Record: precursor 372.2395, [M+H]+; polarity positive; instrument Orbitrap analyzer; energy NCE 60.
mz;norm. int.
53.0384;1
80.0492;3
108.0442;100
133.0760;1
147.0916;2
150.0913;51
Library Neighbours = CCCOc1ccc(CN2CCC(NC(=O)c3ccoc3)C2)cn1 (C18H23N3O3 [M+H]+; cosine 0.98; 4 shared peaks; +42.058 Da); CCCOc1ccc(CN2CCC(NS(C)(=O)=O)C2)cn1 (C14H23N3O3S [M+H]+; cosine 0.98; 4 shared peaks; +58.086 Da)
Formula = C20H29N5O2
Rdbe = 9
Smiles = CC(=O)NCC1CN(C(=O)c2ccn(C(C)C)c2C)CC1c1cncn1C
